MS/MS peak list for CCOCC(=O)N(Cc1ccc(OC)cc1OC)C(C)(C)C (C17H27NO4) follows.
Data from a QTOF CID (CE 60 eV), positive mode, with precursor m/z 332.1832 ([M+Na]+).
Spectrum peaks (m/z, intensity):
77.039:15 78.046:14 91.055:59 103.055:3 105.032:3 106.041:11 121.065:100 151.075:23
CCS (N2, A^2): 190.5
